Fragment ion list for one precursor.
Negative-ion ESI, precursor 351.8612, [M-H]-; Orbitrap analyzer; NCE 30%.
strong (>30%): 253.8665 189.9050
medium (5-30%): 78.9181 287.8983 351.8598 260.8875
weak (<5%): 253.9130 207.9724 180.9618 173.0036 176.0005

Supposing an [M-H]- ion, M works out to 351.8612 + 1.0073 = 352.8685 Da.
Allowing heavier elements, C8H5BrClN3O2S2 fits at -2.9 ppm (RDBE 7).
So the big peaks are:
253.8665 C5H2BrClNO2S-, loss of C3H2N2S
189.9050 C5H2BrClN-, loss of C3H2N2O2S2
78.9181 Br-, loss of C8H4ClN3O2S2; bromide
Parts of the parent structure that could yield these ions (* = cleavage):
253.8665 *S(=O)(=O)c1cnc(Cl)c(Br)c1
189.9050 *c1cnc(Cl)c(Br)c1
Assigned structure O=S(=O)(Nc1nccs1)c1cnc(Cl)c(Br)c1; molecular formula C8H5BrClN3O2S2.
